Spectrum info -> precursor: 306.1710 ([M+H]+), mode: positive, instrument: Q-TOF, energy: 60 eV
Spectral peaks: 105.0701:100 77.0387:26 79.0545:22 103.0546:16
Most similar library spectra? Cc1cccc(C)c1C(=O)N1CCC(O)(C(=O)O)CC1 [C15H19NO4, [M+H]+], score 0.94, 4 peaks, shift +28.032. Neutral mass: 305.1627. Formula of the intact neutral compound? C17H23NO4. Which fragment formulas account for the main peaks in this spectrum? 105.0701 C8H9+, 103.0546 C8H7+, 79.0545 C6H7+, 77.0387 C6H5+. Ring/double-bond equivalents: 7. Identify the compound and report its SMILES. COC(=O)CN(C(=O)Cc1ccccc1C)C1CCOCC1. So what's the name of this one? methyl 2-[2-(2-methylphenyl)-N-(oxan-4-yl)acetamido]acetate.
